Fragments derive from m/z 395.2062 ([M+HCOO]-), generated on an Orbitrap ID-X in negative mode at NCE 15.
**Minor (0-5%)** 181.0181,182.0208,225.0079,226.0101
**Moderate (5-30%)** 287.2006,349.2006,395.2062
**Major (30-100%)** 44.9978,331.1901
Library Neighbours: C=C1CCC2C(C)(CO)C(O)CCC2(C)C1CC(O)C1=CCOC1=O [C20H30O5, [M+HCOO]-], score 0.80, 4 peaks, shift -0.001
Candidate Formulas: C14H31N4O4P (-0.8 ppm), C18H29F3O3 (+3.2 ppm), C24H30S (+3.4 ppm), C20H30O5 (-3.8 ppm), C16H26N6O3 (+3.9 ppm); 12 CHNOPSFCl formulas within 5 ppm
Formula: C20H30O5
Fragments: 349.2006 C20H29O5-; 331.1901 C20H27O4-; 287.2006 C19H27O2-; 44.9978 CHO2-
Class: Gamma butyrolactones
Np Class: Terpenoids / Diterpenoids / Labdane diterpenoids
Name: Andrographolide
Smiles: C=C1CCC2C(C)(CO)C(O)CCC2(C)C1CC=C1C(=O)OCC1O
Main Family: Acanthaceae
